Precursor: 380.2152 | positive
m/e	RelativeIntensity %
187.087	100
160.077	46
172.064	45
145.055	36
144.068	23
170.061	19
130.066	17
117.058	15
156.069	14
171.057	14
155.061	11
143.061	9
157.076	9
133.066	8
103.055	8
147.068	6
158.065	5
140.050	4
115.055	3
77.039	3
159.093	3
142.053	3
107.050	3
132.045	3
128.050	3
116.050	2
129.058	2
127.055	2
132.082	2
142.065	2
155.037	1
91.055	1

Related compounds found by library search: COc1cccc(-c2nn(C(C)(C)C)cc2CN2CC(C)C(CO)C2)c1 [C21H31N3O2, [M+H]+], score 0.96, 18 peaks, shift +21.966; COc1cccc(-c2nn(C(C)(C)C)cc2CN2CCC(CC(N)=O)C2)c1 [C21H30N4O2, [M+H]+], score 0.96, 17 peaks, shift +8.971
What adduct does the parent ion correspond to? [M+H]+
Formula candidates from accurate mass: C15H25N9O3 (-0.3 ppm), C11H29F3N7O2P (+1.8 ppm), C20H27F2N3O2 (+2.1 ppm); 46 CHNOPSFCl formulas within 10 ppm
Molecular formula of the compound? C20H27F2N3O2
Which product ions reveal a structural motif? 77.039 = phenyl
Canonical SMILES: CC(C)(C)n1cc(CN2CCC(OC(F)F)C2)c(-c2cccc(OC)c2)n1
What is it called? 1-tert-butyl-4-{[(3S)-3-(difluoromethoxy)pyrrolidin-1-yl]methyl}-3-(3-methoxyphenyl)-1H-pyrazole
MS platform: Bruker timsTOF Pro 2
CE: 60 eV
CCS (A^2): 190.3
